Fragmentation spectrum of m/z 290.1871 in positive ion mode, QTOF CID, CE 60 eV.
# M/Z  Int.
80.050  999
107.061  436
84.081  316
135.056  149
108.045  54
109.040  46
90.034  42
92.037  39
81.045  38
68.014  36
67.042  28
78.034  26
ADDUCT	[M+H]+
FORMULA	C16H23N3O2
NAME	1-(3-cyclopropyl-1H-pyrazole-4-carbonyl)-3-(cyclopropylmethoxy)piperidine
SMILES	O=C(c1c[nH]nc1C1CC1)N1CCCC(OCC2CC2)C1
